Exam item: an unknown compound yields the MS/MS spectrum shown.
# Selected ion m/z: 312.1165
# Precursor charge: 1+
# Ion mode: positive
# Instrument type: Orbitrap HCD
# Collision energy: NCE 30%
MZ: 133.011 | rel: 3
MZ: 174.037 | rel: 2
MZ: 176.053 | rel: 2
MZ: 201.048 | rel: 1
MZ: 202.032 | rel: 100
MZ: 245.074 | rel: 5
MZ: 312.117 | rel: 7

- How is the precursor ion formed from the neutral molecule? [M+H]+
- Provide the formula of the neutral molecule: C17H17N3OS
- Best-matching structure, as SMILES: Cc1nc(-c2ccccc2)c(C(=O)NCCn2cccc2)s1
